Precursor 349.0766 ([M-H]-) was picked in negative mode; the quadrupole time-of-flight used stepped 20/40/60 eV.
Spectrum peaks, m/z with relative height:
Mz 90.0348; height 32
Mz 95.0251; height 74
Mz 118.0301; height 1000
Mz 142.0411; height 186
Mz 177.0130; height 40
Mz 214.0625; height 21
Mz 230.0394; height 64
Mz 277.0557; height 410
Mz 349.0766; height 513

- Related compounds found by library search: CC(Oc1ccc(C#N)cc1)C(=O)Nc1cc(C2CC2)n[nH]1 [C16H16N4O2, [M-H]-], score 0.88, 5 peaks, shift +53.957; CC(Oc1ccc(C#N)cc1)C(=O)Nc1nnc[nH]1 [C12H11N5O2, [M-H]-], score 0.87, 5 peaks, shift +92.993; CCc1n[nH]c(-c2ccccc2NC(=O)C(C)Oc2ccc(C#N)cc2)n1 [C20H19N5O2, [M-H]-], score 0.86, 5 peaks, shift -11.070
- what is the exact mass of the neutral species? 350.0837
- Which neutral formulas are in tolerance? C18H14N4O2S (+0.4 ppm), C11H19F4N2O2PS (-0.6 ppm), C15H12F6N2O (-4.3 ppm), C9H17F3N4O5S (-9.4 ppm); 116 CHNOPSFCl formulas within 10 ppm
- What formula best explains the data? C18H14N4O2S
- Give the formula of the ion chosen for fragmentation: C18H13N4O2S-
- Inferred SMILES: C(C)(Oc1ccc(C#N)cc1)C(=O)Nc1nc(-c2ccccc2)ns1
